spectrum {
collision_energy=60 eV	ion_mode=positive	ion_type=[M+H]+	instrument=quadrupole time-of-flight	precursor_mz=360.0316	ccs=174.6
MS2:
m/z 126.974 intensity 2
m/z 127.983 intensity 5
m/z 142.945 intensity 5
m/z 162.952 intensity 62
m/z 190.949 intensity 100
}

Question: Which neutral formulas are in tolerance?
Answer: C14H12Cl2FN3O3 (+1.0 ppm), C12H10FN3O7S (+5.5 ppm), C12H13F4NO3S2 (-8.3 ppm); 142 CHNOPSFCl formulas within 10 ppm
Question: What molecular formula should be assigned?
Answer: C14H12Cl2FN3O3
Question: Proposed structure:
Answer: Cc1nnc(C2CC(O)CN2C(=O)c2cc(F)c(Cl)cc2Cl)o1
